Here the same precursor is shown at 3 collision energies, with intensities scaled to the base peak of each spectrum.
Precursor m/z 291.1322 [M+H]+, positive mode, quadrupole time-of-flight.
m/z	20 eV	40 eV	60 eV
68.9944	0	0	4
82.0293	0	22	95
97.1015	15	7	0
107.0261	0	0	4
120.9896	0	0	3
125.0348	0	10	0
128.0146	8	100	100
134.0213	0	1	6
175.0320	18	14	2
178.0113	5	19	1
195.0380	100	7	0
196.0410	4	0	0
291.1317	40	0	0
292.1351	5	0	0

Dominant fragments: 195.0380 C6H6F3N2O2+, 178.0113 C6H3F3NO2+, 175.0320 C6H5F2N2O2+, 125.0348 C5H5N2O2+, 97.1015 C7H13+, 82.0293 C4H4NO+
So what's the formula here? C13H17F3N2O2
Proposed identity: 3-methyl-N-(4-methylcyclohexyl)-5-(trifluoromethyl)-1,2-oxazole-4-carboxamide
Propose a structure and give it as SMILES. Cc1noc(C(F)(F)F)c1C(=O)NC1CCC(C)CC1
